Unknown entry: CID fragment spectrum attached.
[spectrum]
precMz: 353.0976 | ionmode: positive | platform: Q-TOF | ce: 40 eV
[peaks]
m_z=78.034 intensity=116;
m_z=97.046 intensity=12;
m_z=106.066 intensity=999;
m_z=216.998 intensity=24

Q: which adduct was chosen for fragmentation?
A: [M+H]+
Q: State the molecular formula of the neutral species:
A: C16H17FN2O4S
Q: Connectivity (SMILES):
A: Cc1cc(C(=O)O)c(F)c(S(=O)(=O)N(C)C(C)c2ccccn2)c1
Q: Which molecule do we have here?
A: 2-fluoro-5-methyl-3-{methyl[1-(pyridin-2-yl)ethyl]sulfamoyl}benzoic acid
